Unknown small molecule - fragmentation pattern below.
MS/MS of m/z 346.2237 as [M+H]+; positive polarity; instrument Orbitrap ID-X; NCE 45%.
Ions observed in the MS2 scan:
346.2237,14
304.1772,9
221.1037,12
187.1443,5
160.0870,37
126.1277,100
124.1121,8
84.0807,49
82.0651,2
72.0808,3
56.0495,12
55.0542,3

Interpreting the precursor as [M+H]+ gives M = 346.2237 - 1.0073, i.e. 345.2164 Da.
Exam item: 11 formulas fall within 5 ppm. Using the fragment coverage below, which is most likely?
C18H27N5O2 -0.1 ppm, 100%
C9H29FN9O2P -0.5 ppm, 80%
C18H35NOS2 +1.2 ppm, 77%
Formula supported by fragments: C18H27N5O2, -0.1 ppm, RDBE 8.
With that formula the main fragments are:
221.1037 C10H13N4O2+, loss of C8H15N
160.0870 C9H10N3+, loss of C9H18N2O2
126.1277 C8H16N+, loss of C10H12N4O2
84.0807 C5H10N+, loss of C13H18N4O2; tetrahydropyridinium (piperidine type)
56.0495 C3H6N+, loss of C15H22N4O2
Fragment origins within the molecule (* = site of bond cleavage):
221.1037 *N1C(=O)OC2CN(c3cc(C)ncn3)CC21
160.0870 *C1CN(c2cc(C)ncn2)CC1*
126.1277 *C1CCN(C(C)C)CC1
56.0495 *N(*)C(C)C
Match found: C18H27N5O2 / Cc1cc(N2CC3OC(=O)N(C4CCN(C(C)C)CC4)C3C2)ncn1
